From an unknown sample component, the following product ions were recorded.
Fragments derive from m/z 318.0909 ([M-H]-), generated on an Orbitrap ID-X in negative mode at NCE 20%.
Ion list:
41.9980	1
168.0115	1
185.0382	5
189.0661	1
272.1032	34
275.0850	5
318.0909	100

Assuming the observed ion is [M-H]-, M is 318.0909 + 1.0073 = 319.0982 Da.
5 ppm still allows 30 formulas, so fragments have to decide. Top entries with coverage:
C10H18ClN7OS -0.1 ppm, 100%
C9H18N7O2PS +0.5 ppm, 100%
C10H17F4N3O2S +1.3 ppm, 95%
C15H17N3O3S -2.8 ppm, 100%
Fragment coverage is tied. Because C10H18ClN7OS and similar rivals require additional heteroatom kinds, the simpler C15H17N3O3S is chosen (-2.8 ppm; RDBE 9).
Main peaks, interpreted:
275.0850 C14H15N2O2S-, loss of isocyanic acid (CHNO)
272.1032 C14H14N3O3-, loss of CH2S
185.0382 C7H9N2O2S-, loss of C8H7NO
Possible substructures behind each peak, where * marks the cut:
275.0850 *N(CC(=O)NCc1ccccc1)C(=O)C1(*)CCSC1
185.0382 *CN1C(=O)NC2(CCSC2)C1=O
Note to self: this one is O=C(CN1C(=O)NC2(CCSC2)C1=O)NCc1ccccc1, C15H17N3O3S.
